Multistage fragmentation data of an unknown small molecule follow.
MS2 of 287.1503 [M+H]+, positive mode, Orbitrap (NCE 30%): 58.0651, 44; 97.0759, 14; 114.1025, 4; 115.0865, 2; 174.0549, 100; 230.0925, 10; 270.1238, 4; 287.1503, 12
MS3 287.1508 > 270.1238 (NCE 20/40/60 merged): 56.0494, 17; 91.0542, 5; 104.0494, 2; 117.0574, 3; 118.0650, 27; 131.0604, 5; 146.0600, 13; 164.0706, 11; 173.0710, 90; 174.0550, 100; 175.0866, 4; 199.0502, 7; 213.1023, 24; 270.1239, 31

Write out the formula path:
C15H19N4O2+ -(H3N)-> C15H16N3O2+
Empirical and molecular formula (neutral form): C15H18N4O2
2D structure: CNC(C)Cc1noc(-c2ccc3c(c2)CCC(=O)N3)n1
